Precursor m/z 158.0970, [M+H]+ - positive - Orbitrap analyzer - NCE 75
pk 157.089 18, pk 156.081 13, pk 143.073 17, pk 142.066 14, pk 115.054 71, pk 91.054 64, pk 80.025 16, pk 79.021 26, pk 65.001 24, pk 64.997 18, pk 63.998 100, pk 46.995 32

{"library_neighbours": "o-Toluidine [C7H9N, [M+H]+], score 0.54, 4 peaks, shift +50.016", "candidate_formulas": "C8H12FNO (-3.6 ppm), C11H11N (+3.7 ppm)", "formula": "C11H11N", "precursor_ion": "C11H12N+", "fragments": "157.089 C11H11N+, 143.073 C10H9N+, 142.066 C10H8N+", "neutral_losses": "CH3 (a methyl radical) to 143.073", "rdbe": "7", "smiles": "c12ccc(C)nc1ccc(C)c2", "name": "2,6-DIMETHYLQUINOLINE"}
